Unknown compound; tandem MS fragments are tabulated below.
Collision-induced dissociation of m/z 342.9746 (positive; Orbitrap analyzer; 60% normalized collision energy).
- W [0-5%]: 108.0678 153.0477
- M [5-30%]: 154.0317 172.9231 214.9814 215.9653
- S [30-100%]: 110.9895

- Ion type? [M+H]+
- What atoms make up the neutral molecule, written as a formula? C12H11BrN2O3S
- Putative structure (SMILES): O=C(NCCNC(=O)c1cccs1)c1ccc(Br)o1
